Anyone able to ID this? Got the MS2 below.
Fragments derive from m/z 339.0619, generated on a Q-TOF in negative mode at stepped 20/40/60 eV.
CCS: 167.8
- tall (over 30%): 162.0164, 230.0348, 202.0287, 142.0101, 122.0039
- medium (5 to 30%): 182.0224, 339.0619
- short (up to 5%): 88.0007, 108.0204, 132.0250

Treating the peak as [M-H]- leaves a neutral of 339.0619 + 1.0073 = 340.0692 Da.
formula_candidates=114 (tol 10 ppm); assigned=C13H8F4N6O; error=-1.2 ppm; rdbe=11
Sub-formulas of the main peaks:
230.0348 C9H4F4N3-, loss of C4H3N3O
108.0204 C4H2N3O-, loss of C9H5F4N3
Possible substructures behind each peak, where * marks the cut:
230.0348 *c1nnn(-c2cccc(F)c2)c1C(F)(F)F
108.0204 *C(=O)Nc1cn[nH]c1
Conclusion: 1-(3-fluorophenyl)-N-(1H-pyrazol-4-yl)-5-(trifluoromethyl)-1H-1,2,3-triazole-4-carboxamide, C13H8F4N6O, O=C(Nc1cn[nH]c1)c1nnn(-c2cccc(F)c2)c1C(F)(F)F.
